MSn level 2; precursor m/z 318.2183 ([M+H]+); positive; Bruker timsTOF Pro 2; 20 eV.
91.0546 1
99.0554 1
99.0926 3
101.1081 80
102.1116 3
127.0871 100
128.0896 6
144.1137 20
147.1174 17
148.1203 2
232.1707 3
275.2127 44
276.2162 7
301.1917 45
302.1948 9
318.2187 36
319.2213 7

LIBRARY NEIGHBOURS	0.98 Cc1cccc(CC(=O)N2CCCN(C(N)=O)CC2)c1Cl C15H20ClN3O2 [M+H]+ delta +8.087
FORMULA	C18H27N3O2
FRAGMENTS	301.1917 C18H25N2O2+, 127.0871 C6H11N2O+, 101.1081 C5H13N2+
NAME	4-[2-(4-butylphenyl)acetyl]-1,4-diazepane-1-carboxamide
SMILES	CCCCc1ccc(CC(=O)N2CCCN(C(N)=O)CC2)cc1
